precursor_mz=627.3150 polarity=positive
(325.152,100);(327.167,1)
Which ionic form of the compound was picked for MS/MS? [2M+Na]+
Neutral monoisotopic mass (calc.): 302.1630
Composition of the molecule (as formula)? C17H22N2O3
RDBE: 8
Which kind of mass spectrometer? Bruker timsTOF Pro 2
CE: 20 eV
CCS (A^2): 244.8
